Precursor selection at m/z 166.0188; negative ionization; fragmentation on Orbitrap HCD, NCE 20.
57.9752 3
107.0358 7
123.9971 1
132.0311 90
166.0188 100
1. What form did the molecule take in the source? [M-H]-
2. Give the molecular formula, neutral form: C5H5N5S
3. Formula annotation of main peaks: 132.0311 C5H2N5-
4. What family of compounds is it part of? Organoheterocyclic compounds > Imidazopyrimidines > Purines and purine derivatives
5. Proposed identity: 6-Thioguanine
6. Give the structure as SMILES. n1c(N)nc2nc[nH]c2c1S
